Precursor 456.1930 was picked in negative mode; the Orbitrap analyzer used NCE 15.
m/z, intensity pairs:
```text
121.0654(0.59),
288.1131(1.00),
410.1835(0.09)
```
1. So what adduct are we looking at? [M+HCOO]-
2. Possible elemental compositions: C26H25N3O2 (+0.3 ppm), C19H35Cl2NO4 (+1.2 ppm), C12H28F3N5O7 (+1.7 ppm), C14H28F2N7O3P (-2.8 ppm), C20H36Cl2FNS (+4.5 ppm); 47 CHNOPSFCl formulas within 5 ppm
3. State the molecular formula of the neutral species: C26H25N3O2
4. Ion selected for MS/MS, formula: C27H26N3O4-
5. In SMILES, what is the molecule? CCc1ccc(OCc2ccccc2C(=O)Nc2ccc3nc(C)cc(N)c3c2)cc1
